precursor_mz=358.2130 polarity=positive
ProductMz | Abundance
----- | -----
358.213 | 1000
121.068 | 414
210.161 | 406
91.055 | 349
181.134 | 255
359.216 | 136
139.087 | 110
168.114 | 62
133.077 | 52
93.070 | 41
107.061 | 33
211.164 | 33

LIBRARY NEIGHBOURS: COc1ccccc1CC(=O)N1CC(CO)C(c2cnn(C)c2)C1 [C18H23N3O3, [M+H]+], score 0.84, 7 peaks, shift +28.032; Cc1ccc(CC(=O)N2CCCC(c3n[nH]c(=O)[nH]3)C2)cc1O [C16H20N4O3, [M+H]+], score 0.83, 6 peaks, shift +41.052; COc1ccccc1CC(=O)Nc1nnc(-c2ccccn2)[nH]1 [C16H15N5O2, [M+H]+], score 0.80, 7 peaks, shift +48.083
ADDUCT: [M+H]+
NEUTRAL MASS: 357.2052
FORMULA: C20H27N3O3
DIAGNOSTIC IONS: 91.055 = benzyl/tropylium
GROUPS: amide; alcohol; methoxy; benzene ring; pyrrolidine; pyrazole
SMILES: N1(C(=O)Cc2ccccc2OC)CC(CO)C(c2cnn(C(C)C)c2)C1
INSTRUMENT: Bruker timsTOF Pro 2
COLLISION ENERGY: 20/40/60 eV combined
CCS: 192.3
